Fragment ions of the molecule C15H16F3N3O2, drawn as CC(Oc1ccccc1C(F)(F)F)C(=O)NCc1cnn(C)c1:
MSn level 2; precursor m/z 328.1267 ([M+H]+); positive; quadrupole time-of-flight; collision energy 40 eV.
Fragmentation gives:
Low (below 5%) at m/z 143.030 [C7H5F2O+], 152.082 [C7H10N3O+], 166.098, 167.105.
Mid (5-30%) at m/z 83.061 [C4H7N2+], 94.053 [C5H6N2+], 96.056 [C4H6N3+], 109.076, 138.067 [C6H8N3O+], 189.053 [C9H8F3O+].
High (above 30% of base peak) at m/z 95.061 [C5H7N2+], 110.072 [C5H8N3+].
